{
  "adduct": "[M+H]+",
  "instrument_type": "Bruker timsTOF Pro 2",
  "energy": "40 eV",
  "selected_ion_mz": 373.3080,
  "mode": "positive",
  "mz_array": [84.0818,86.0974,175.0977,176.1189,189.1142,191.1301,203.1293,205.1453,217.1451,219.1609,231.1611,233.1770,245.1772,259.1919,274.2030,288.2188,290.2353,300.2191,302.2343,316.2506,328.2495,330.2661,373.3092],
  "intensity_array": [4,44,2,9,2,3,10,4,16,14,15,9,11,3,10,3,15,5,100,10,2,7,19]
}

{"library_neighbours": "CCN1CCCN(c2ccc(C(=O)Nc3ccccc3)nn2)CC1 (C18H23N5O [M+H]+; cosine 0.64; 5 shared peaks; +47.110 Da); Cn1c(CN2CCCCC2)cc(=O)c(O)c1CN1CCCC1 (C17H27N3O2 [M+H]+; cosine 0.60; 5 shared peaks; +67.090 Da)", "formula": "C21H36N6", "fragments": "302.2343 C17H28N5+; 290.2353 C16H28N5+; 245.1772 C14H21N4+; 231.1611 C13H19N4+; 219.1609 C12H19N4+; 217.1451 C12H17N4+; 203.1293 C11H15N4+; 86.0974 C5H12N+", "smiles": "CCN1CCCN(c2cc(C3CC3)nc(N3CCCN(CC)CC3)n2)CC1"}
